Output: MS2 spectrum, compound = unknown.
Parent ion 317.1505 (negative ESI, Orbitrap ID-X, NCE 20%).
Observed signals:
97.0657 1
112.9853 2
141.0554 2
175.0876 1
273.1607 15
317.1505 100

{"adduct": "[M-H]-", "formula": "C17H22N2O4", "class": "Indoles and derivatives", "smiles": "CC(=O)N1CCc2cc(NC(=O)CC(C)(C)CC(=O)O)ccc21"}
